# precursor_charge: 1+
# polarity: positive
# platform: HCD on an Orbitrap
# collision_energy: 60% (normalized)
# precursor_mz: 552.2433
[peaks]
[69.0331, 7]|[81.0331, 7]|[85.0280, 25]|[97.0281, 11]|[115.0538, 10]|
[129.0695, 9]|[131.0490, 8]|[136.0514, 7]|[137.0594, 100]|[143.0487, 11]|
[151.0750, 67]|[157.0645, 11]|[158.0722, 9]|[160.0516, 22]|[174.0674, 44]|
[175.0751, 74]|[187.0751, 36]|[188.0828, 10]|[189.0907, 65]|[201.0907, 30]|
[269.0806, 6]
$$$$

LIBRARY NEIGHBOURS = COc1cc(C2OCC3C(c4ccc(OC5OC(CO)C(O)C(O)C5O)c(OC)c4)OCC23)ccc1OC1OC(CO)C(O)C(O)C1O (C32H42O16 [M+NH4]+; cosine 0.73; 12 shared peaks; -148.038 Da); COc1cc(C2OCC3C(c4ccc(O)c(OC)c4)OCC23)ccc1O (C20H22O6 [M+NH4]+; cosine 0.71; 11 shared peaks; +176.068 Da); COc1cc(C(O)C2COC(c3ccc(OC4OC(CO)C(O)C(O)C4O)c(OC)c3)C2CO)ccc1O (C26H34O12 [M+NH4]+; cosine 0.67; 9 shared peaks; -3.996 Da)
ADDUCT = [M+NH4]+
FORMULA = C27H34O11
FRAGMENTS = 175.0751 C11H11O2+, 151.0750 C9H11O2+, 137.0594 C8H9O2+
CLASS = Lignans, neolignans and related compounds / Lignan glycosides
NP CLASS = Shikimates and Phenylpropanoids > Lignans > Furofuranoid lignans
GROUPS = alcohol, methoxy, glycoside, benzene ring
SMILES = COc1ccc(C2OCC3C(c4ccc(OC5OC(CO)C(O)C(O)C5O)c(OC)c4)OCC23)cc1OC
NAME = Phillyrin
